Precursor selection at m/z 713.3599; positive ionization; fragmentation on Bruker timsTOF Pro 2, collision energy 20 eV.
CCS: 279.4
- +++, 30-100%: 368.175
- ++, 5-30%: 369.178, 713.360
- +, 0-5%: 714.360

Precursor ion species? [2M+Na]+
Which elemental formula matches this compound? C19H24FN3O2
